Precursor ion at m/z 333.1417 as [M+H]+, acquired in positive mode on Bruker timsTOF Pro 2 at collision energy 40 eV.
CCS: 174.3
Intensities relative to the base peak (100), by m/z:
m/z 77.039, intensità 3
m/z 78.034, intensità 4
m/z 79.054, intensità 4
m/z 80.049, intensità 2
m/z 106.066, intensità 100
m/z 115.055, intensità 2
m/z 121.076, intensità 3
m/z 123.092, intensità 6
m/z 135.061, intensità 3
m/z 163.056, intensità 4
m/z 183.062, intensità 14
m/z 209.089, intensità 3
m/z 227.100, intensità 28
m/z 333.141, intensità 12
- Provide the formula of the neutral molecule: C18H18F2N2O2
- Candidate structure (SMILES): CC(NC(=O)C1Cc2ccccc2OC1C(F)F)c1cccnc1
